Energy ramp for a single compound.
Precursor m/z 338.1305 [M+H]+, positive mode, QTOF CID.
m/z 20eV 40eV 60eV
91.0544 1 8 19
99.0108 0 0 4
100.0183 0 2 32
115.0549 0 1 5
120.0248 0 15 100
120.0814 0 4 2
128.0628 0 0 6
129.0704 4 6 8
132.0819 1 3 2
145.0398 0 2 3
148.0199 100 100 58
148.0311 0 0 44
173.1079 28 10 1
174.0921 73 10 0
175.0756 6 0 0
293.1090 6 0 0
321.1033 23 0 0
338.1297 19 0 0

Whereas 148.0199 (C8H3FNO+) is the most intense fragment under gentle conditions, 120.0248 (C7H3FN+) prevails under harsh ones.
- Composition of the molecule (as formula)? C19H16FN3O2
- What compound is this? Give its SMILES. N#Cc1cc(C(=O)NC2CCC(=O)NC2c2ccccc2)ccc1F
